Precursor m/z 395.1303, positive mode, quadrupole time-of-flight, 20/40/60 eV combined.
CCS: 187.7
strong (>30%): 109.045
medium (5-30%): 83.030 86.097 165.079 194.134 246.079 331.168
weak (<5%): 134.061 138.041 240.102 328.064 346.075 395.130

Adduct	[M+H]+
Neutral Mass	394.1223
Formula	C16H19FN6O3S
Smiles	Fc1ccccc1CS(=O)(=O)NC(CC(C)C)c1nc(-c2nnc[nH]2)no1
